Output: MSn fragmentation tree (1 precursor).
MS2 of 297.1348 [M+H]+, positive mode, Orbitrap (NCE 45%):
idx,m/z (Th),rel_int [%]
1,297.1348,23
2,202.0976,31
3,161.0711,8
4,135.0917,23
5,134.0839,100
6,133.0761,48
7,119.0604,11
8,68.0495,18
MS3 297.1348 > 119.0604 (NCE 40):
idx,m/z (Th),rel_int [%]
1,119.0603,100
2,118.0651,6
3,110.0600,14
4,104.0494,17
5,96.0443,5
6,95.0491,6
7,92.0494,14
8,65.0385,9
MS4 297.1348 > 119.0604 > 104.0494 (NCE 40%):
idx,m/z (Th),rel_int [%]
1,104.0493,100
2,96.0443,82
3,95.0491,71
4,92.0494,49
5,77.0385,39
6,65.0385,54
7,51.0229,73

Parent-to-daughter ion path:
C16H17N4O2+ -(C9H10N2O2)-> C7H7N2+ -(HN)-> C7H6N+
Write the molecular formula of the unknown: C16H16N4O2
Best-matching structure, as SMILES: O=C(c1cc(=O)[nH]c(C2CC2)n1)N1CCCc2ncccc21
